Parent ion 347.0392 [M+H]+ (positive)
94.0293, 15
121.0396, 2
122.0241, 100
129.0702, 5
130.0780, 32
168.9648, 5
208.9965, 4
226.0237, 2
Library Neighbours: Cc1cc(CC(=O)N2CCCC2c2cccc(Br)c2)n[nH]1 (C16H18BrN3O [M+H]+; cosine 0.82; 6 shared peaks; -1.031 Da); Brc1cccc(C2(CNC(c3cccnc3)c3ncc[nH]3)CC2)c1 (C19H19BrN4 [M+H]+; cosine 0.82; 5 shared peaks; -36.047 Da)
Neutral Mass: 346.0317
Formula: C16H15BrN2O2
Fragments: 208.9965 C10H10Br+, 168.9648 C7H6Br+, 130.0780 C10H10+, 129.0702 C10H9+, 122.0241 C6H4NO2+, 94.0293 C5H4NO+
Smiles: C1C(Cc2ccc(Br)cc2)CN1C(=O)c1cccnc1O
Instrument: Bruker timsTOF Pro 2
Collision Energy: 40 eV
Ccs: 166.0
